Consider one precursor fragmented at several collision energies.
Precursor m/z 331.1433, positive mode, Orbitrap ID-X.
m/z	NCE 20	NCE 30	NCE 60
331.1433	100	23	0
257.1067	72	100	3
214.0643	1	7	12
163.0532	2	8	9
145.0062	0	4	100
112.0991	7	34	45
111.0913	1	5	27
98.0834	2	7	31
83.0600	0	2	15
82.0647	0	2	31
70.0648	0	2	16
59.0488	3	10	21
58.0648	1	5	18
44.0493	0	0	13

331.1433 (C13H23N4O4S+) is most intense at low collision energy but is overtaken by 145.0062 (C4H5N2O2S+) at high collision energy.
Ion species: [M+H]+. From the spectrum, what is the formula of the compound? C13H22N4O4S. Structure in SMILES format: CCOCC(=O)N1CCCN(S(=O)(=O)c2cnn(C)c2)CC1.
